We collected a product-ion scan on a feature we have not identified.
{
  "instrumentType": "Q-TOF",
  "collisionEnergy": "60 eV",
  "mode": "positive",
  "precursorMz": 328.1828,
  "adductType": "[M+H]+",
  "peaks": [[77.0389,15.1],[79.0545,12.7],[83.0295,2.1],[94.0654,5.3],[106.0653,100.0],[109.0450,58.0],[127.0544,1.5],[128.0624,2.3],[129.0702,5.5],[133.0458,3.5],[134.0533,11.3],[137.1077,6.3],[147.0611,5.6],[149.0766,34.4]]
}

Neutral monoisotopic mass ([M+H]+): 328.1828 - 1.0073 = 327.1755 Da
Candidates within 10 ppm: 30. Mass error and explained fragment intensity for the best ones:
C16H23F2N3O2 -0.9 ppm, 99%
C17H27FNO2P -2.5 ppm, 97%
C19H22FN3O +2.5 ppm, 100%
C12H19F2N9 +7.3 ppm, 100%
C16H26FN3OS -7.8 ppm, 99%
Both C19H22FN3O and C12H19F2N9 account for the product ions equally. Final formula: C19H22FN3O (+2.5 ppm, RDBE 10).
Product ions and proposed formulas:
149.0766 C10H10F+, loss of C9H13N3O
134.0533 C9H7F+, loss of C10H16N3O
109.0450 C7H6F+, loss of C12H17N3O; fluorobenzyl
106.0653 C7H8N+, loss of C12H15FN2O
77.0389 C6H5+, loss of C13H18FN3O; phenyl
Fragmentation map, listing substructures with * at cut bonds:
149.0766 *C1CCCc2cc(F)ccc21
134.0533 *CCCc1cc(F)ccc1*
109.0450 *Cc1cc(F)ccc1*
106.0653 *Cc1ccc(C)cn1
We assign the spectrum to 1-(6-fluoro-1,2,3,4-tetrahydronaphthalen-1-yl)-3-methyl-3-[(5-methylpyridin-2-yl)methyl]urea, formula C19H22FN3O, SMILES Cc1ccc(CN(C)C(=O)NC2CCCc3cc(F)ccc32)nc1.
